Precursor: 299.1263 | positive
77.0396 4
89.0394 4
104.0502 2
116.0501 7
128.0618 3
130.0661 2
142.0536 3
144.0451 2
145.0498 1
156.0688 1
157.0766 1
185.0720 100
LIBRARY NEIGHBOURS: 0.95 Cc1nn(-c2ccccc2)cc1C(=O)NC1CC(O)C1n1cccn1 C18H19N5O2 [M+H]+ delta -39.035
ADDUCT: [M+H]+
FORMULA: C14H14N6O2
DIAGNOSTIC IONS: 77.0396 = phenyl
SMILES: COc1nc(NC(=O)c2cn(-c3ccccc3)nc2C)n[nH]1
INSTRUMENT: Bruker timsTOF Pro 2
COLLISION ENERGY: 20/40/60 eV combined
